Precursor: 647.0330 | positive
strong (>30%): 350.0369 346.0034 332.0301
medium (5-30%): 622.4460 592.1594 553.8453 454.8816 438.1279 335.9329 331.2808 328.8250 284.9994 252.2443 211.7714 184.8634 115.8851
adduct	[2M+H]+
formula	C15H11Cl2NO3
instrument	Bruker timsTOF Pro 2
collision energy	40 eV
ccs	227.5
